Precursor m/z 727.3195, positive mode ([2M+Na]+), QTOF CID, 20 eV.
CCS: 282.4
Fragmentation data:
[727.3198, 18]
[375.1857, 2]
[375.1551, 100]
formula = C18H20N6O2
fragments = 375.1551 C18H20N6NaO2+
